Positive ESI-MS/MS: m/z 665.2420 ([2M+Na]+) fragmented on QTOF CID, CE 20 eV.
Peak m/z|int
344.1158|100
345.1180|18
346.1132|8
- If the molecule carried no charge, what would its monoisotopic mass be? 321.1259
- What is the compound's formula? C14H19N5O2S
- Determine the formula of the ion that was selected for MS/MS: C28H38N10NaO4S2+
